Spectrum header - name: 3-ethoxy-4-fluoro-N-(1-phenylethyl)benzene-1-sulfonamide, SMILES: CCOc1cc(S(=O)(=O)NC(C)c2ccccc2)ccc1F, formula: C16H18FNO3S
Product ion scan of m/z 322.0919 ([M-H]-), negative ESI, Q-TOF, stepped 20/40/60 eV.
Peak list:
M/Z	110.0174	126.0128	139.0567	203.0190	214.0669	278.0300	322.0930
int	42	28	18	24	18	22	100
assignment	C6H3FO-	-	C8H8FO-	C8H8FO3S-	-	C13H9FNO3S-	C16H17FNO3S-
